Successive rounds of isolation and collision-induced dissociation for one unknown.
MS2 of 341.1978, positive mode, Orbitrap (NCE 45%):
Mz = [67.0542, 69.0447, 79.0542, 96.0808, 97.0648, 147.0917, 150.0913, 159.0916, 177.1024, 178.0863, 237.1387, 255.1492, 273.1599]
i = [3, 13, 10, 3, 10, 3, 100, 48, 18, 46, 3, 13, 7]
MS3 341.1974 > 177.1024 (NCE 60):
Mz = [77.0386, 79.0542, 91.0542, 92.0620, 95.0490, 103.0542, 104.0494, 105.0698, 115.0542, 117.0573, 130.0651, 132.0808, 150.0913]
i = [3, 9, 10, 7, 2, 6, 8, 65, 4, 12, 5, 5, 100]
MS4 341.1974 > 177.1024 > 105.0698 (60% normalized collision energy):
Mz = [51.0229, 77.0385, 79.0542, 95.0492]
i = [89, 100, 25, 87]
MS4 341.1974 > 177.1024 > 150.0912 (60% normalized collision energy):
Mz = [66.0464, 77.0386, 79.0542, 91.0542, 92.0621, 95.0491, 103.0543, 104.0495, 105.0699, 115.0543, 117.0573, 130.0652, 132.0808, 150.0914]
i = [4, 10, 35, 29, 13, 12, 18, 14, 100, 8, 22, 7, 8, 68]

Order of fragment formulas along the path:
C19H25N4O2+ -(C9H12N2O)-> C10H13N2O+ -(CHN)-> C9H12NO+
Which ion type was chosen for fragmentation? [M+H]+. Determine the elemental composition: C19H24N4O2. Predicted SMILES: c1cncn1CC1CC(O)C(NC(=O)c2cc3c(cn2)CCCC3)C1.
